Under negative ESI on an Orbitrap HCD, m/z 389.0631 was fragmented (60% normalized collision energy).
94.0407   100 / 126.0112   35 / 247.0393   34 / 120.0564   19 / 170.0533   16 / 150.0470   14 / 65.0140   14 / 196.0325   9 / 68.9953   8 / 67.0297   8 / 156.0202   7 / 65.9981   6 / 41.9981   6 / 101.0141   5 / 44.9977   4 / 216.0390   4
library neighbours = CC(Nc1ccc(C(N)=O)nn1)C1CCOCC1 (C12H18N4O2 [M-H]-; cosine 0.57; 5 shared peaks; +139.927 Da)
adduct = [M+HCOO]-
neutral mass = 344.0652
formula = C14H12ClF3N4O
smiles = O=C(Nc1ccc(Cl)cc1)c1cnn2c1NCCC2C(F)(F)F
name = N-(4-chlorophenyl)-7-(trifluoromethyl)-4H,5H,6H,7H-pyrazolo[1,5-a]pyrimidine-3-carboxamide
